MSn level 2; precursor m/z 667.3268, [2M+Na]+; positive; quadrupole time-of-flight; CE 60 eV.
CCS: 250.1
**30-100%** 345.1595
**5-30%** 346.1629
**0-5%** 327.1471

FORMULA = C17H23FN2O3
